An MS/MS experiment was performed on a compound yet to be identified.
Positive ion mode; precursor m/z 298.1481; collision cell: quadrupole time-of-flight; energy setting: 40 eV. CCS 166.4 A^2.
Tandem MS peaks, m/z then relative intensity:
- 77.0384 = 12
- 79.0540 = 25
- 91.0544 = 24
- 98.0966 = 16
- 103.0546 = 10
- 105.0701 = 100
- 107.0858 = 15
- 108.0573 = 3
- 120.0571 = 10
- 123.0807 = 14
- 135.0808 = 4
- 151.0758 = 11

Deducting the [M+H]+ adduct from the precursor gives 298.1481 - 1.0073 = 297.1408 Da.
Formula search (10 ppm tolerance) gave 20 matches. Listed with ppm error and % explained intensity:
C13H17F2N5O +2.4 ppm, 96%
C15H23NO3S +3.2 ppm, 100%
C12H19N5O4 -9.7 ppm, 100%
Fragment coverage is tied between C15H23NO3S and C12H19N5O4; the assignment is C15H23NO3S (+3.2 ppm, RDBE 5).
Which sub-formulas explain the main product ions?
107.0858 C8H11+, loss of C7H13NO3S
105.0701 C8H9+, loss of C7H15NO3S
98.0966 C6H12N+, loss of C9H12O3S
91.0544 C7H7+, loss of C8H17NO3S
79.0540 C6H7+, loss of C9H17NO3S
Correct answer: COc1cc(C)c(C)cc1S(=O)(=O)N1CCC(C)CC1 with formula C15H23NO3S
